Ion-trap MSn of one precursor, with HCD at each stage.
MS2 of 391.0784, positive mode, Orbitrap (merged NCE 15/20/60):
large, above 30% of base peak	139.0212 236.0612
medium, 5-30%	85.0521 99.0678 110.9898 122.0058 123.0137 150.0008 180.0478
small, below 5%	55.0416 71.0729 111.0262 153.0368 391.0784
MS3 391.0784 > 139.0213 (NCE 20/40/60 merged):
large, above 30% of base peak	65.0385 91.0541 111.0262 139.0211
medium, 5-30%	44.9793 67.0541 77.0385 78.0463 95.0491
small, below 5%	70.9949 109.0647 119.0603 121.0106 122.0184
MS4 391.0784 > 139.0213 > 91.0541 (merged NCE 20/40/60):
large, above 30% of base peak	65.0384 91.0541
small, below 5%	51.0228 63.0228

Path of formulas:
C18H19N2O4S2+ -(C11H12N2O3S)-> C7H7OS+ -(OS)-> C7H7+
Ionized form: [M+H]+
Q: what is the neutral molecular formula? C18H18N2O4S2
Structure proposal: c1(S(=O)(=O)c2nc(-c3cccs3)oc2N2CCOCC2)ccc(C)cc1
